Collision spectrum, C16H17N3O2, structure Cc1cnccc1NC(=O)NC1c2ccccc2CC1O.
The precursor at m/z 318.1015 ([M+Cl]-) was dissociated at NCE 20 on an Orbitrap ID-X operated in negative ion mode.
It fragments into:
msms:
  107.061: 3  # C6H7N2-
  174.055: 100  # C10H8NO2-
  222.983: 41
  282.124: 15  # C16H16N3O2-
  318.101: 4
